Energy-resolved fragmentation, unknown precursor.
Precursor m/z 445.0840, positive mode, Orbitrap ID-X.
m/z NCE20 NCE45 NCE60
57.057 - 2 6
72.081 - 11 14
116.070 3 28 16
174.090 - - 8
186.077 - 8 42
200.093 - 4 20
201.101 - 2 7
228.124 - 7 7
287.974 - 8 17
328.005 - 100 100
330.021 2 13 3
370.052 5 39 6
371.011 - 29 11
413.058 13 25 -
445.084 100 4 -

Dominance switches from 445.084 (C15H22IN6O2+) to 328.005 (C10H11IN5+) across the collision energy range.
{"adduct": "[M+H]+", "formula": "C15H21IN6O2", "smiles": "COC(=O)NC(C)CNc1nccc(-c2cn(C(C)C)nc2I)n1"}
